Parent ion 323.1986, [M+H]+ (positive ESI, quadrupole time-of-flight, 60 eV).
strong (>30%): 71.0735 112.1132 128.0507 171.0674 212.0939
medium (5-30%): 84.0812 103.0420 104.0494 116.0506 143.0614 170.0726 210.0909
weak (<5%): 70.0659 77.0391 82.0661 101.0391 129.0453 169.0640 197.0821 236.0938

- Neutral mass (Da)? 322.1906
- Formula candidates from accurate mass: C18H22N6 (+2.3 ppm), C12H24F2N6O2 (-4.8 ppm), C17H29F3S (-8.9 ppm); 25 CHNOPSFCl formulas within 10 ppm
- Molecular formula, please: C18H22N6
- Determine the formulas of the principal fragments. 212.0939 C11H10N5+, 171.0674 C9H7N4+, 112.1132 C7H14N+, 84.0812 C5H10N+, 71.0735 C4H9N+
- Which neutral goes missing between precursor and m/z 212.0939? C7H13N
- SMILES: CN(C)C1CCC(Nc2cc(-c3ccccc3)nc3ncnn23)C1
